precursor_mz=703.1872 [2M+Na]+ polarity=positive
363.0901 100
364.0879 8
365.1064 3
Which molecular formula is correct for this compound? C14H17FN4O3S
Instrument: Bruker timsTOF Pro 2
Collision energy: 20 eV
Collision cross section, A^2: 244.8
